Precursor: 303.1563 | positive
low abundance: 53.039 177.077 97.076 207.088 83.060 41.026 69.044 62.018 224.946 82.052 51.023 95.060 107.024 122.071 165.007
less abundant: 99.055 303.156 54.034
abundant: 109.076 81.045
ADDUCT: [M+H]+
CANDIDATE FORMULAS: C14H18N6O2 (-0.3 ppm), C19H20F2O (+2.7 ppm), C9H21F3N6S (-3.4 ppm); 15 CHNOPSFCl formulas within 5 ppm
FORMULA: C14H18N6O2
FRAGMENTS: 207.088 C9H11N4O2+, 177.077 C8H9N4O+, 109.076 C6H9N2+, 97.076 C5H9N2+, 81.045 C4H5N2+, 54.034 C3H4N+
SMILES: CCn1nccc1CN(CCO)c1ncnc2onc(C)c12
INSTRUMENT: Orbitrap ID-X, MSn scans merged into one pseudo-MS2
COLLISION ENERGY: stepped or merged NCE 20/30/40/60
